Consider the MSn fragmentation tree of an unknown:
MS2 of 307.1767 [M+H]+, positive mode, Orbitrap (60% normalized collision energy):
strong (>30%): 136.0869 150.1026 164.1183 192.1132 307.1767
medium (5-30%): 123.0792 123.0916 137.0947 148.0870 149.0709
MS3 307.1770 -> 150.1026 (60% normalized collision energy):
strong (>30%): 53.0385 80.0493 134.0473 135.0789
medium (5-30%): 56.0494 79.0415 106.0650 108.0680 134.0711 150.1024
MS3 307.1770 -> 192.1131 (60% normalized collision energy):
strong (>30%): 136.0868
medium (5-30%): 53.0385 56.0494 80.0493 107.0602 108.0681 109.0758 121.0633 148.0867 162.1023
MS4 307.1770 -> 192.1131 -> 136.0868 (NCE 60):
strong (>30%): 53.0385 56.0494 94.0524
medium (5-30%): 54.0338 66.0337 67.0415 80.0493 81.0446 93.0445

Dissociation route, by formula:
C15H23N4O3+ -(C7H11NO3)-> C8H12N3+
C15H23N4O3+ -(C5H9NO2)-> C10H14N3O+ -(C3H4O)-> C7H10N3+
Formula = C15H22N4O3
Smiles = CCc1cc(N2CCOC(C(=O)N3CCOCC3)C2)ncn1
